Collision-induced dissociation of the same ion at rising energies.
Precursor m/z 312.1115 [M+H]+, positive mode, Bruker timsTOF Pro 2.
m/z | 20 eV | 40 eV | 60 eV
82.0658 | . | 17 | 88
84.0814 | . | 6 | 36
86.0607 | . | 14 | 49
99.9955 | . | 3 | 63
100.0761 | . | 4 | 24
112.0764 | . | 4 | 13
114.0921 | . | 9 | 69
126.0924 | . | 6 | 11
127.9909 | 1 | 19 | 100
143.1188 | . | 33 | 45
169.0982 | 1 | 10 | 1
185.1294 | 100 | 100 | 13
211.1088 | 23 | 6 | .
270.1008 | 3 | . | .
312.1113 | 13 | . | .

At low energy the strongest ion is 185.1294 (C9H17N2O2+), but at high energy 127.9909 (C5H3ClNO+) outgrows it.
{"fragments": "211.1088 C10H15N2O3+, 185.1294 C9H17N2O2+, 169.0982 C8H13N2O2+, 143.1188 C7H15N2O+, 127.9909 C5H3ClNO+, 126.0924 C7H12NO+, 114.0921 C6H12NO+, 112.0764 C6H10NO+", "formula": "C14H18ClN3O3", "smiles": "CC(=O)N1CCOC2CCN(C(=O)c3cc(Cl)c[nH]3)CC21"}
